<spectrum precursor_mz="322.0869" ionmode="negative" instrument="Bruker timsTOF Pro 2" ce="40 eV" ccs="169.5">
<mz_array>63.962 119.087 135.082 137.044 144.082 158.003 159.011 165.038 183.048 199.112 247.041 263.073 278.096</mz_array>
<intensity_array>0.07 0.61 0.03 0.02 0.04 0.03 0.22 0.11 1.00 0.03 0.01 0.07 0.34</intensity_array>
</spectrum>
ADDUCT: [M-H]-
NEUTRAL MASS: 323.0940
CANDIDATE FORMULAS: C14H17N3O4S (+0.6 ppm), C22H13NO2 (-1.4 ppm), C10H21F3NO3PS (+3.1 ppm), C8H20Cl2FN5O3 (+4.5 ppm), C20H12F3N (+6.2 ppm); 65 CHNOPSFCl formulas within 10 ppm
FORMULA: C14H17N3O4S
SMILES: Cc1cc(C)c(S(=O)(=O)Nc2cnn(C)c2C(=O)O)c(C)c1
